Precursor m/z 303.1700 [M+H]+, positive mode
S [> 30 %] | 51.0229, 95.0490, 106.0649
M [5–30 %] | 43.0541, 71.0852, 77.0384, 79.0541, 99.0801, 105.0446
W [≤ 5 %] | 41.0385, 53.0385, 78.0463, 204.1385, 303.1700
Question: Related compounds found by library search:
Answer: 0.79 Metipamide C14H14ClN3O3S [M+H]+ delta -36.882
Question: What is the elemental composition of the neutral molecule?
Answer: C17H22N2O3
Question: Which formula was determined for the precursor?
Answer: C17H23N2O3+
Question: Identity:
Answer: N-[(2,5-dioxopyrrolidin-1-yl)methyl]-N-phenylhexanamide
Question: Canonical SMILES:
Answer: CCCCCC(=O)N(CN1C(=O)CCC1=O)c1ccccc1
Question: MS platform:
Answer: Orbitrap ID-X, MSn scans merged into one pseudo-MS2
Question: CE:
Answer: stepped or merged NCE 15/20/40/60
